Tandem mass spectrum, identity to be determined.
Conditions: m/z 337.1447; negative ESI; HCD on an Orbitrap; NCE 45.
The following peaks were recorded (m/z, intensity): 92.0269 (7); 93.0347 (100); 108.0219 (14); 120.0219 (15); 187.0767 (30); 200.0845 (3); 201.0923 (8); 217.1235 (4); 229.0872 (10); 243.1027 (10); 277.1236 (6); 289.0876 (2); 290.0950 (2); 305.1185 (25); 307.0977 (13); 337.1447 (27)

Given [M-H]-, one obtains M = 337.1447 + 1.0073 = 338.1520 Da.
A 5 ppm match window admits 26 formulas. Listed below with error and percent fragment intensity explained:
C12H24FN4O4P +0.2 ppm, 100%
C21H22O4 +0.5 ppm, 99%
C11H20F2N6O4 +1.7 ppm, 100%
C16H23ClN4O2 +3.0 ppm, 86%
C15H23N4O3P +3.5 ppm, 85%
Result: C21H22O4 (+0.5 ppm, RDBE 11). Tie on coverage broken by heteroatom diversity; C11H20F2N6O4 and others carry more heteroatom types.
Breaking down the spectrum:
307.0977 C19H15O4-, loss of C2H6
305.1185 C20H17O3-, loss of methanol (CH4O)
243.1027 C15H15O3-, loss of C6H6O
229.0872 C14H13O3-, loss of C7H8O
201.0923 C13H13O2-, loss of C8H8O2
187.0767 C12H11O2-, loss of C9H10O2
120.0219 C7H4O2-, loss of C14H17O2
93.0347 C6H5O-, loss of C15H16O3
92.0269 C6H4O-, loss of C15H17O3
These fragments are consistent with Licochalcone E, C21H22O4 (C=C(C)C(C)c1cc(C=CC(=O)c2ccc(O)cc2)c(OC)cc1O).
Which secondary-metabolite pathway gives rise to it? Shikimates and Phenylpropanoids / Flavonoids
Natural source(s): Glycyrrhiza inflata, Glycyrrhiza glabra
